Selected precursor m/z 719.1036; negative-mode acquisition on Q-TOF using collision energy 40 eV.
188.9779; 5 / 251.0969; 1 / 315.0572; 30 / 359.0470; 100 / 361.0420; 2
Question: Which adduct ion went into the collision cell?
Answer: [2M-H]-
Question: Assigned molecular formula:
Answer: C14H17ClN2O5S
Question: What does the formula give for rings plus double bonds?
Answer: 7
Question: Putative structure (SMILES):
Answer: Cc1c(Cl)cc(C(=O)O)cc1S(=O)(=O)N1CCCC(C(N)=O)C1
